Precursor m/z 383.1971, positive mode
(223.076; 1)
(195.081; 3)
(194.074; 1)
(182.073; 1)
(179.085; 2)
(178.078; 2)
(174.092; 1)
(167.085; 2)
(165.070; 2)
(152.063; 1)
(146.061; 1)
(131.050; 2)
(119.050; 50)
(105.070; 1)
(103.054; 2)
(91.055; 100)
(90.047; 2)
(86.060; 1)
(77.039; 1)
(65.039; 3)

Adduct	[M+H]+
Candidate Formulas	C22H26N2O4 (+1.5 ppm), C14H31ClN6O2S (-5.1 ppm), C22H26F4O (-5.6 ppm); 73 CHNOPSFCl formulas within 10 ppm
Formula	C22H26N2O4
Precursor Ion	C22H27N2O4+
Fragments	119.050 C8H7O+; 91.055 C7H7+
Smiles	O=C(c1cccc(CN2CCOCC2)c1)N1CCOC(c2cccc(O)c2)C1
Instrument	Bruker timsTOF Pro 2
Collision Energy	60 eV
Ccs	187.7
